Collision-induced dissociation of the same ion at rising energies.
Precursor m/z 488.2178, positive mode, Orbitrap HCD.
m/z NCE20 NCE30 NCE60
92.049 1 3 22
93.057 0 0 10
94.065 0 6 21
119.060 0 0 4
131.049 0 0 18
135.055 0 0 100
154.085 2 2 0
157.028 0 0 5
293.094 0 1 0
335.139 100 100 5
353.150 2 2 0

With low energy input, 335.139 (C20H19N2O3+) is the prominent product ion; with high energy input, 135.055 (C7H7N2O+) is.
{"adduct": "[M+H]+", "formula": "C28H29N3O5", "smiles": "COC(=O)c1[nH]c(C)c(C(O)=C2C(=O)C(=O)N(Cc3cccnc3)C2c2ccc(C(C)C)cc2)c1C"}
